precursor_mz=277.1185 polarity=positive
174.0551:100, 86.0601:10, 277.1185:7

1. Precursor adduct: [M+H]+
2. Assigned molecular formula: C14H16N2O4
3. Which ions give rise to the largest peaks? 174.0551 C10H8NO2+, 86.0601 C4H8NO+
4. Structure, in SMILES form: O=C(O)CCCNC(=O)c1ccc2c(c1)CCC(=O)N2
5. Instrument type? Orbitrap ID-X
6. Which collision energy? NCE 15
